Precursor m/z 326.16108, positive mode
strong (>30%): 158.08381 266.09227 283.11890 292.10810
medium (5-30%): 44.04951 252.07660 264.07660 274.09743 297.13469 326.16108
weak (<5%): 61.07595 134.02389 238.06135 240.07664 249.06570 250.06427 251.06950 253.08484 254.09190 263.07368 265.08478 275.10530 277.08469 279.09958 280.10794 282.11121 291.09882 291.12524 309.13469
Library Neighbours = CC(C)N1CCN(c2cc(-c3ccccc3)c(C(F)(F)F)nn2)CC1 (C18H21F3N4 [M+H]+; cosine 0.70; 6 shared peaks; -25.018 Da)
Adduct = [M+H]+
Formula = C17H19N5O2
Class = Isoquinolines and derivatives / Isoquinoline quinones
Smiles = NCCNc1ccc(NCCN)c2c1C(=O)c1ccncc1C2=O
Name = Pixantrone
Instrument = Orbitrap ID-X
Collision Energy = NCE 30
